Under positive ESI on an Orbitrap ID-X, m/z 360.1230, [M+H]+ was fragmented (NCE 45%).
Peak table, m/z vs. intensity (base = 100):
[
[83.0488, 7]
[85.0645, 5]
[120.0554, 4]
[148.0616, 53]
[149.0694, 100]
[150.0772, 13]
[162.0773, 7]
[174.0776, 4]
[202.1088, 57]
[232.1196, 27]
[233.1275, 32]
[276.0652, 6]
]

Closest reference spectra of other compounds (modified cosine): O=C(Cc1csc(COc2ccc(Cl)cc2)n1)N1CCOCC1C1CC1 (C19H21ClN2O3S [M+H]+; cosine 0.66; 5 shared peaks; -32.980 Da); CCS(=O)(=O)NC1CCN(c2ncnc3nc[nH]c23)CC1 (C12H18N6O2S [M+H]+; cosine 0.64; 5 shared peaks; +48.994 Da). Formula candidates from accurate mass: C14H18F5NO4 (+0.3 ppm), C15H17N7O2S (-2.0 ppm), C17H18ClN5O2 (+2.3 ppm), C15H23ClN3O3P (-2.3 ppm), C15H14F5N5 (-3.4 ppm); 47 CHNOPSFCl formulas within 5 ppm. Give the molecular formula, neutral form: C17H18ClN5O2. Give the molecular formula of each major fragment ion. 232.1196 C11H14N5O+, 202.1088 C10H12N5+, 150.0772 C6H8N5+, 149.0694 C6H7N5+, 148.0616 C6H6N5+. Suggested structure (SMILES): Nc1ncnc2c1c(COc1cccc(Cl)c1)nn2C1CCOCC1.
